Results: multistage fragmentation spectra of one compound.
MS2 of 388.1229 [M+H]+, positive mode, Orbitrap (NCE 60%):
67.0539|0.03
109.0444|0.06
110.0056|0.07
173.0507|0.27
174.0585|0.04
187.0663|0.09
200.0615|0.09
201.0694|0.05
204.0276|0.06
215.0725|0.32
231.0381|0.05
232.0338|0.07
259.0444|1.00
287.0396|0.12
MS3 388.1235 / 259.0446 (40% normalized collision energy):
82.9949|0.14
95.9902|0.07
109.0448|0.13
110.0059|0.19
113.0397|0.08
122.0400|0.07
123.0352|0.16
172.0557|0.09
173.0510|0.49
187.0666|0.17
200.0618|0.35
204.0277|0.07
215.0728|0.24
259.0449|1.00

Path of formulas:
C18H19FN5O2S+, minus C6H11NO2 gives C12H8FN4S+
Deduce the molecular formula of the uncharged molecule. C18H18FN5O2S. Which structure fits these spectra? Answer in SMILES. O=C(CSc1nnc2ccc(-c3ccc(F)cc3)nn12)NCC1CCCO1.
